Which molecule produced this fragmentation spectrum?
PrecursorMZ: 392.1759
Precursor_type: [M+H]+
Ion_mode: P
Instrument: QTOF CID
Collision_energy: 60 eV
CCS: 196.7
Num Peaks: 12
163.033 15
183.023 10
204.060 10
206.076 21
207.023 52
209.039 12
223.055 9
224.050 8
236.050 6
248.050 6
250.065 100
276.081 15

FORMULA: C18H25N5O3S
SMILES: c1(C)nc(N2CCN(CC(=O)NC)CC2)c2c(C)c(C(=O)OCC)sc2n1
